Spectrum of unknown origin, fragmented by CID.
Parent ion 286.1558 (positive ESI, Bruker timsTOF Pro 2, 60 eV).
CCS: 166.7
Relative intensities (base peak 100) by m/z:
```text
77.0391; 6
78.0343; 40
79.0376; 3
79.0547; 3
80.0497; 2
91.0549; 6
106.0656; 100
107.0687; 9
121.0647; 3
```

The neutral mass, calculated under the [M+H]+ assumption, is 286.1558 - 1.0073 = 285.1485 Da.
Accurate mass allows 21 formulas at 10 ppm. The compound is C16H19N3O2 (+2.8 ppm, 9 rings plus double bonds).
Fragments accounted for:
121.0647 C8H9O+, loss of C8H11N3O
106.0656 C7H8N+, loss of C9H12N2O2
91.0549 C7H7+, loss of C9H13N3O2; benzyl/tropylium
78.0343 C5H4N+, loss of C11H16N2O2
77.0391 C6H5+, loss of C10H15N3O2; phenyl
Substructure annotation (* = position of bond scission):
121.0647 *Cc1cccc(OC)c1
106.0656 *C(C)c1ccccn1
91.0549 *Cc1cccc(*)c1
78.0343 *c1ccccn1
All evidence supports C16H19N3O2 with the connectivity COc1cccc(CNC(=O)NC(C)c2ccccn2)c1.
